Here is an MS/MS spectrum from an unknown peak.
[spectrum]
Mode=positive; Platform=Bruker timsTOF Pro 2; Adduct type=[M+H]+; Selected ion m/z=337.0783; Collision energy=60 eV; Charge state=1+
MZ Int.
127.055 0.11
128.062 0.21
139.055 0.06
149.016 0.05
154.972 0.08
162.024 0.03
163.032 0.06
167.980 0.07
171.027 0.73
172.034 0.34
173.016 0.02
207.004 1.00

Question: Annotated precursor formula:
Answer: C16H18ClN2O2S+
Question: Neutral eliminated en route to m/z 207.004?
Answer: C5H10N2O2
Question: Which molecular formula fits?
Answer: C16H17ClN2O2S
Question: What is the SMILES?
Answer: NC(=O)C1CN(Cc2ccc(-c3cccc(Cl)c3)s2)CCO1
